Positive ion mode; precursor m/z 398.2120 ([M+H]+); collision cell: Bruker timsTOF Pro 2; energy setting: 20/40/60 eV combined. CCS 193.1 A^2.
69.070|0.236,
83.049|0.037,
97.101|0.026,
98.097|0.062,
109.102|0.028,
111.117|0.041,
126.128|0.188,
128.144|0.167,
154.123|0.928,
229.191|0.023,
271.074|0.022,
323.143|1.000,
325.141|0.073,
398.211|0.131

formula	C19H31N3O4S
rdbe	6
groups	alcohol, sulfonamide, urea, benzene ring, piperidine
smiles	CCC1CCC(C)N(C(=O)NCc2ccccc2S(=O)(=O)N(C)CCO)C1
